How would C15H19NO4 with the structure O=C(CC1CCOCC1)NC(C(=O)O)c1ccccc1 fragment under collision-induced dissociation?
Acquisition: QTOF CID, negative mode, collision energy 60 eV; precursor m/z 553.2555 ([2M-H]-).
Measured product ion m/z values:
strong (>30%): 202.123 [C13H16NO-] 232.134 [C14H18NO2-]
medium (5-30%): 104.050 [C7H6N-] 125.060 [C7H9O2-] 214.125 [C14H16NO-]
weak (<5%): 132.045 [C8H6NO-] 174.093 [C11H12NO-] 231.129 [C14H17NO2-]
Ion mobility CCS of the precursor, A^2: 237.5
